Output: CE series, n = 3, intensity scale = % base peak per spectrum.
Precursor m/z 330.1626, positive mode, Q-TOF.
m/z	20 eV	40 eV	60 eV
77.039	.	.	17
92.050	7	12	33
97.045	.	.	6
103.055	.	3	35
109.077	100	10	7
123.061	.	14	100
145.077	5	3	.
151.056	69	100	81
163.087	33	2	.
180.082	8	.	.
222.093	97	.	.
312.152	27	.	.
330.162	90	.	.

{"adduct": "[M+H]+", "fragments": "312.152 C18H19FN3O+; 222.093 C12H13FNO2+; 151.056 C9H8FO+; 123.061 C8H8F+", "formula": "C18H20FN3O2", "smiles": "C(=O)(CCNC(=O)c1cc(C)c(F)c(C)c1)NCc1ccccn1", "name": "3-[(4-fluoro-3,5-dimethylphenyl)formamido]-N-[(pyridin-2-yl)methyl]propanamide"}
